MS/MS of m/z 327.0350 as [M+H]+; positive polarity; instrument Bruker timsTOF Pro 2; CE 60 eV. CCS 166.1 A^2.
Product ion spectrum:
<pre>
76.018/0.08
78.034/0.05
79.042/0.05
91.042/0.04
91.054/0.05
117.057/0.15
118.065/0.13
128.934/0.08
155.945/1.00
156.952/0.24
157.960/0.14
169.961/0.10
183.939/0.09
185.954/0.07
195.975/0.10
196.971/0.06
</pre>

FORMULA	C13H15BrN2O3
SMILES	CC(CN(C(=O)c1cncc(Br)c1)C1CC1)C(=O)O
NAME	3-[1-(5-bromopyridin-3-yl)-N-cyclopropylformamido]-2-methylpropanoic acid
